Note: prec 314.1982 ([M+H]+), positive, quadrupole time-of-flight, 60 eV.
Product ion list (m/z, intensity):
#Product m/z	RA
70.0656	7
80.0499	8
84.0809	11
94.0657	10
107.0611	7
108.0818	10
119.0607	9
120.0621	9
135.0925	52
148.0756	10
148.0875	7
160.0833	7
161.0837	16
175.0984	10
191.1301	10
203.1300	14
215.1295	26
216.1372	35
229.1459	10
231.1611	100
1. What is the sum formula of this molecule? C17H23N5O
2. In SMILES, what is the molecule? Cc1cc(C2CCCN2c2cc(N3CCCCC3)ncn2)no1
